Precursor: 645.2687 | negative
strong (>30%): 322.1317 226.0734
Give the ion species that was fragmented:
[2M-H]-
State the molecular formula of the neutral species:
C17H17N5O2
Equivalents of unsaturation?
12
Name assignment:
6-{[(1S,4R)-4-(hydroxymethyl)cyclopent-2-en-1-yl]amino}-1-phenyl-1H,4H,5H-pyrazolo[3,4-d]pyrimidin-4-one
Give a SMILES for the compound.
c1(NC2C=CC(CO)C2)nc2c(cnn2-c2ccccc2)c(=O)[nH]1
Instrument:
Bruker timsTOF Pro 2
Energy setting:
stepped 20/40/60 eV
Collision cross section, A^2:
260.3
